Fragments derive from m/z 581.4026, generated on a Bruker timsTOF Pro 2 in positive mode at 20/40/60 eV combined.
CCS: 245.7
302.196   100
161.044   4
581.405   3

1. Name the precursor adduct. [2M+Na]+
2. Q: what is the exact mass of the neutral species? 279.2059
3. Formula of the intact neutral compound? C14H25N5O
4. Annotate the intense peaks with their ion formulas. 302.196 C14H25N5NaO+, 161.044 C5H6N4NaO+
5. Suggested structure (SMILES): C1CC(C(C)C)CCCN1C(=O)NCc1ncn(C)n1
